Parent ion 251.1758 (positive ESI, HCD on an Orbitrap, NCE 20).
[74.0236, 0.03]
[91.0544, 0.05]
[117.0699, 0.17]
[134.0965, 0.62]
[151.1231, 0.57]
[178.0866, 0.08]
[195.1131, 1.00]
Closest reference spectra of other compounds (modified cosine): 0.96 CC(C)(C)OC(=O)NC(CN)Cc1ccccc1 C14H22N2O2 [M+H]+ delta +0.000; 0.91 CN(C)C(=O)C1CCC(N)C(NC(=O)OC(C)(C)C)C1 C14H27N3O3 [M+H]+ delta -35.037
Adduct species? [M+H]+
Mass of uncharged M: 250.1681
Formulas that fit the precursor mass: C7H22N8S (-1.2 ppm), C14H22N2O2 (+1.6 ppm), C11H23FN2O3 (-3.0 ppm)
From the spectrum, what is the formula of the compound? C14H22N2O2
Peak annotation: 195.1131 C10H15N2O2+, 178.0866 C10H12NO2+, 151.1231 C9H15N2+, 134.0965 C9H12N+, 117.0699 C9H9+
What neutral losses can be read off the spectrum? C4H8 (butene) to 195.1131; C5H8O2 (a Boc group, as isobutene + CO2) to 151.1231
Characteristic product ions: 91.0544 = benzyl/tropylium
Hydrogen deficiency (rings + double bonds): 5
Tentative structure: CC(C)(C)OC(=O)NCC(N)Cc1ccccc1
